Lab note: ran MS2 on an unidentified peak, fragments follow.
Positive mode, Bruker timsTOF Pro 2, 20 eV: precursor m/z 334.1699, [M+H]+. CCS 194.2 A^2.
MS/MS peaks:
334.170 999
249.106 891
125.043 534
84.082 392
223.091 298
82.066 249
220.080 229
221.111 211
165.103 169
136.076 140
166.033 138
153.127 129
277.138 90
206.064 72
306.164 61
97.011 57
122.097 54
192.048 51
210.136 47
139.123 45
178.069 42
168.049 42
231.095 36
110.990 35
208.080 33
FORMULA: C16H23N5OS
SMILES: CCC(NC(=O)c1nnn(C2CCNCC2)c1C)c1cccs1
